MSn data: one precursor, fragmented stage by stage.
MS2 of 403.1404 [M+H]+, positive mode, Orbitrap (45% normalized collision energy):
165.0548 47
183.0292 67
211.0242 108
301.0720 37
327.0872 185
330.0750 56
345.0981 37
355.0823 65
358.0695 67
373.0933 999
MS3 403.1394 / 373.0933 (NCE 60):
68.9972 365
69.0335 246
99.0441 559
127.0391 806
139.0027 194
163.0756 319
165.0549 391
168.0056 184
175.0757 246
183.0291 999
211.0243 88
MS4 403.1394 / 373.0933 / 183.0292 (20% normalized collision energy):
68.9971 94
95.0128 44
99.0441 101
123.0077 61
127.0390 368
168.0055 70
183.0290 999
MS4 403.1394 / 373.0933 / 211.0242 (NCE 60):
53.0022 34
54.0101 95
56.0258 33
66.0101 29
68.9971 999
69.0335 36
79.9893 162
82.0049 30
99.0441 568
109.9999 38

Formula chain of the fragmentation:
C21H23O8+, minus C2H6 gives C19H17O8+
Which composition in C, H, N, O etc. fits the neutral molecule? C21H22O8
Superclass/class: Phenylpropanoids and polyketides > Flavonoids > O-methylated flavonoids
Pathway/superclass/class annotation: Shikimates and Phenylpropanoids > Flavonoids
Annotated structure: COc1ccc(-c2cc(=O)c3c(OC)c(OC)c(OC)c(OC)c3o2)cc1OC
Q: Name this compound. Nobiletin
Organisms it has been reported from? Citrus reticulata, Citrus deliciosa, Citrus unshiu, Citrus japonica and others
